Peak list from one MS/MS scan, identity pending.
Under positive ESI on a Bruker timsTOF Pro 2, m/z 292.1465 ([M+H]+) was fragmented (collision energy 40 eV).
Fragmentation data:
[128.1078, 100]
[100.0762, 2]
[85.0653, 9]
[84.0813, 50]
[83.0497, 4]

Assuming [M+H]+, what neutral mass results? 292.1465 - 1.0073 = 291.1392 Da.
10 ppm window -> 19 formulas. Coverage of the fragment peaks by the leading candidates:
C12H19F2N3O3 -0.8 ppm, 100%
C17H22ClNO +0.8 ppm, 100%
C15H18FN3O2 +3.2 ppm, 100%
C18H17N3O +7.1 ppm, 100%
C15H18FN3O2 and C18H17N3O explain the fragments about equally well. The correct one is C15H18FN3O2 (+3.2 ppm, RDBE 8).
Which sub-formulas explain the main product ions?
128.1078 C7H14NO+, loss of C8H5FN2O
85.0653 C5H9O+, loss of C10H10FN3O
84.0813 C5H10N+, loss of C10H9FN2O2
83.0497 C5H7O+, loss of C10H12FN3O
Result: {[3-(2-fluorophenyl)-1,2,4-oxadiazol-5-yl]methyl}(methyl){[(2S)-oxolan-2-yl]methyl}amine | C15H18FN3O2 | CN(Cc1nc(-c2ccccc2F)no1)CC1CCCO1
